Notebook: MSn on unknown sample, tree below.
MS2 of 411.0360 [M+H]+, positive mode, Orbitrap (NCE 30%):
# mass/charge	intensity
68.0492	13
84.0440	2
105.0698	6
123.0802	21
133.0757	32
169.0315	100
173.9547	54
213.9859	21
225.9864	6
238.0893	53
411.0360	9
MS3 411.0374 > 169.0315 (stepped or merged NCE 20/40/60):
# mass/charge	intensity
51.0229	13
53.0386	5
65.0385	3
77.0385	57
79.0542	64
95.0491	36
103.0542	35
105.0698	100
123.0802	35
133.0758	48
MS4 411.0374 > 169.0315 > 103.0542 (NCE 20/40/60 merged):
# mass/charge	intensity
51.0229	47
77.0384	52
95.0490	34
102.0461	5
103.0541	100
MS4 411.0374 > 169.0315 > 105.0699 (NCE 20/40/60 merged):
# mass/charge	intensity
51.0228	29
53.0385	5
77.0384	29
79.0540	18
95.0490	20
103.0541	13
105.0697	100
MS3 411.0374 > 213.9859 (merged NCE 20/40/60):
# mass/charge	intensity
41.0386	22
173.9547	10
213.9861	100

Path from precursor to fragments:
C17H20BrN2O3S+ -(C9H11BrN2O)-> C8H9O2S+ -(H2O2S)-> C8H7+
C17H20BrN2O3S+ -(C9H11BrN2O)-> C8H9O2S+ -(O2S)-> C8H9+
C17H20BrN2O3S+ -(C9H11NO2S)-> C8H9BrNO+
Formula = C17H19BrN2O3S
Smiles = Cc1ccc(S(=O)(=O)N2CCC(Oc3ncccc3Br)C2)cc1C
